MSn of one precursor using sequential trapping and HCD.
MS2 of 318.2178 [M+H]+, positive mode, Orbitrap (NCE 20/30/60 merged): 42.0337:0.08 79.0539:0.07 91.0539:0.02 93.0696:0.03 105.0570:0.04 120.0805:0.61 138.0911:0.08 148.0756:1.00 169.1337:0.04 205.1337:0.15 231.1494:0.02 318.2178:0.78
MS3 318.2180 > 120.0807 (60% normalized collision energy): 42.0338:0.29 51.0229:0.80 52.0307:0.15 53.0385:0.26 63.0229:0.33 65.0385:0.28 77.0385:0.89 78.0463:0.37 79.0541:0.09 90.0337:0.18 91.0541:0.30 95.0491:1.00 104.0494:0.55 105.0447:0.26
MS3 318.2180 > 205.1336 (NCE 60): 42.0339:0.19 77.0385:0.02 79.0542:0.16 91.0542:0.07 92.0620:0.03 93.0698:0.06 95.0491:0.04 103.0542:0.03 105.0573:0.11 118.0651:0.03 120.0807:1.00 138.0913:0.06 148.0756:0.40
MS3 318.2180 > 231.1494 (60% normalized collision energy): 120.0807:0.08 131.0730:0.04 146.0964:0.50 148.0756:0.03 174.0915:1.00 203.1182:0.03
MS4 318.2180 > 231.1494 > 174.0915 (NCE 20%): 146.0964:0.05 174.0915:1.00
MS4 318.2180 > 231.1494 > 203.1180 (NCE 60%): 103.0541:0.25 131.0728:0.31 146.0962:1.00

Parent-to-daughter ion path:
C18H28N3O2+ -(C10H18N2O2)-> C8H10N+
C18H28N3O2+ -(C6H11NO)-> C12H17N2O+
C18H28N3O2+ -(C4H9NO)-> C14H19N2O+ -(C3H7N)-> C11H12NO+
C18H28N3O2+ -(C4H9NO)-> C14H19N2O+ -(C2H4)-> C12H15N2O+
Question: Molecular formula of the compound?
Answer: C18H27N3O2
Question: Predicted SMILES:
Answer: C1CCN(C(=O)c2cccc(N(C)C)c2)CCN1C1CCOC1
